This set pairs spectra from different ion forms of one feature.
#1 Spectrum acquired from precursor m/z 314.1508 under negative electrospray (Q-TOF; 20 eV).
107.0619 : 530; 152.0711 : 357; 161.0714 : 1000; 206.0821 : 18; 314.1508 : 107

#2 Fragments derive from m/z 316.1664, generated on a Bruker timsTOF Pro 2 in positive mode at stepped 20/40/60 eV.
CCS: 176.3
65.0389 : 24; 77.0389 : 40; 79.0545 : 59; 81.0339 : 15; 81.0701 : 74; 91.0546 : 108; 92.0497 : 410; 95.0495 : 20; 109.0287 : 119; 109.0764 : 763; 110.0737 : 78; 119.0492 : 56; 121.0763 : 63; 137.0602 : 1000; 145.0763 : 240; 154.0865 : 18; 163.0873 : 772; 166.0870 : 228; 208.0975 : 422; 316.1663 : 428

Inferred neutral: 315.1581 from 314.1508 as [M-H]-, 315.1591 from 316.1664 as [M+H]+
Q: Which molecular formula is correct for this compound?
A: C17H21N3O3
Q: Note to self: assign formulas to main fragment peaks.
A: from the [M+H]+ precursor, 208.0975 C11H14NO3+; 163.0873 C9H11N2O+; 137.0602 C8H9O2+; 109.0764 C6H9N2+; 92.0497 C6H6N+
Q: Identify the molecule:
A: N-(6-methylpyridin-2-yl)-3-{[3-(propan-2-yl)furan-2-yl]formamido}propanamide
Q: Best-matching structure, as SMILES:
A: Cc1cccc(NC(=O)CCNC(=O)c2occc2C(C)C)n1
